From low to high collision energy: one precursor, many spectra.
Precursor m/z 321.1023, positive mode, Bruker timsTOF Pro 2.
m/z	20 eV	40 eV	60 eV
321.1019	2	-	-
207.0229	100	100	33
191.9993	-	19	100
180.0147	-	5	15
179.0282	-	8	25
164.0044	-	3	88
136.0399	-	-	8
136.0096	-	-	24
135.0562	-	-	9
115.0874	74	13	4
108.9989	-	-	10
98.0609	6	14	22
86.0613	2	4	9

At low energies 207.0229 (C9H7N2O2S+) dominates the spectrum; 191.9993 (C8H4N2O2S+) does so at high energies.
Ionization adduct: [M+H]+
Exercise: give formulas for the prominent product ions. 207.0229 C9H7N2O2S+; 191.9993 C8H4N2O2S+; 179.0282 C8H7N2OS+; 164.0044 C7H4N2OS+; 136.0096 C6H4N2S+; 115.0874 C5H11N2O+; 98.0609 C5H8NO+
So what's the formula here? C14H16N4O3S
Report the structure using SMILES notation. NC(=O)C1CCN(C(=O)Nc2nc3ccc(OC)cc3s2)C1
